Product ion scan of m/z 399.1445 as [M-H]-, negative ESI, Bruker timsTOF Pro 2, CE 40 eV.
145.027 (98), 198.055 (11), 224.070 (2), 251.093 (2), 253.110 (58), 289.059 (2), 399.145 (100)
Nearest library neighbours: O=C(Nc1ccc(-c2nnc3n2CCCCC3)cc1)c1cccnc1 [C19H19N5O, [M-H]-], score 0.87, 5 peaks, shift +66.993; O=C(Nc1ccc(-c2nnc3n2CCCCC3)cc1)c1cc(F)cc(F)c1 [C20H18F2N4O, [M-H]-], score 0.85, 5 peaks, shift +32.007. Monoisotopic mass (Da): 400.1511. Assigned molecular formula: C21H19F3N4O. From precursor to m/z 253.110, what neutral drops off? C7H5F3. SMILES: O=C(Nc1ccc(-c2nnc3n2CCCCC3)cc1)c1ccc(C(F)(F)F)cc1.
